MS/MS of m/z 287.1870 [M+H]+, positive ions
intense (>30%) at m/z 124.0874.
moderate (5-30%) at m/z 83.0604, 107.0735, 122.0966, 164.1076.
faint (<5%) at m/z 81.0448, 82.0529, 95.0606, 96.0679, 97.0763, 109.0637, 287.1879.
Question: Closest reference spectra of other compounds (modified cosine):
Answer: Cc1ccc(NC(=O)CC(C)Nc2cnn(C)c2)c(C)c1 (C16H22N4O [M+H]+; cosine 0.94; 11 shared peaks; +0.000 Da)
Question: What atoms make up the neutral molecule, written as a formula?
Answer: C16H22N4O
Question: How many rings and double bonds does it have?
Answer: 8
Question: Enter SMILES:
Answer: Cc1cccc(NC(=O)CC(C)Nc2cnn(C)c2)c1C
Question: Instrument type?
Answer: Bruker timsTOF Pro 2
Question: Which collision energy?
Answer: 20/40/60 eV combined
Question: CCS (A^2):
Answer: 173.0
